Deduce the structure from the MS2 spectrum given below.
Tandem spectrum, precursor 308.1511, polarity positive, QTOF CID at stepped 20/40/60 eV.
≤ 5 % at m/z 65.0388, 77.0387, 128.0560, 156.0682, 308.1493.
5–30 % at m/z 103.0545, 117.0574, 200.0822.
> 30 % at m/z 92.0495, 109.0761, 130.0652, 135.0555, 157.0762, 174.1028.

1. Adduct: [M+H]+
2. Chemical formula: C17H17N5O
3. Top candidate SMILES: O=C(NCc1ccccn1)NCc1ccccc1-n1cccn1
